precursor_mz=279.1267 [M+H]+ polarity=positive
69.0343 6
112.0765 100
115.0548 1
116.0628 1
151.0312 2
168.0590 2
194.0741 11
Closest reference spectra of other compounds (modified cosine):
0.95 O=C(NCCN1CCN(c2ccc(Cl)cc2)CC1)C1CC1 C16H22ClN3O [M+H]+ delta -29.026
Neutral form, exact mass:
278.1186
What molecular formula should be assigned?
C15H19ClN2O
Fragment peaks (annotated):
194.0741 C11H13ClN+, 112.0765 C6H10NO+, 69.0343 C4H5O+
Contained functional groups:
amide, tertiary amine, benzene ring, aryl chloride
Putative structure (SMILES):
O=C(NCCN1CCc2c(Cl)cccc2C1)C1CC1
MS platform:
Bruker timsTOF Pro 2
CE:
40 eV
Collision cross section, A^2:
164.5
